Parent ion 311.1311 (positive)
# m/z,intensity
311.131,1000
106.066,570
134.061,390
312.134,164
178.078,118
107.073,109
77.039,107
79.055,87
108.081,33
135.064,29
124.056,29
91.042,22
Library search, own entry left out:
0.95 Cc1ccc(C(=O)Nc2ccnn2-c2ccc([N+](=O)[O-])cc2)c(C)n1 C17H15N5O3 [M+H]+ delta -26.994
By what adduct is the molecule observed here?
[M+H]+
What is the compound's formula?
C17H15FN4O
Top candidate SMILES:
Cc1ccc(C(=O)Nc2ccnn2-c2cccc(F)c2)c(C)n1
Instrument:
Bruker timsTOF Pro 2
Energy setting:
stepped 20/40/60 eV
CCS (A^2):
166.4
